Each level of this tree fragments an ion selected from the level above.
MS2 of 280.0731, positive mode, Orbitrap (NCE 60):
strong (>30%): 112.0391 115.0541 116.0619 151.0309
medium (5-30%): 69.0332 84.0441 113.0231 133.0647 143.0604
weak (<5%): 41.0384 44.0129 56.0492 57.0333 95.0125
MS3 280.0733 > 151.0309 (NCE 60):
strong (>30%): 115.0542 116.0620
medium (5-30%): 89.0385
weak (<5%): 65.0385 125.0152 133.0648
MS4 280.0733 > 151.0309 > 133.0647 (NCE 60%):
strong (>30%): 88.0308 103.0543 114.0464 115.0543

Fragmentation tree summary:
C14H15ClNO3+ -(C5H7NO3)-> C9H8Cl+
ADDUCT	[M+H]+
FORMULA	C14H14ClNO3
SMILES	N(C(=O)C1CC1C(=O)O)C1CCc2c(Cl)cccc21
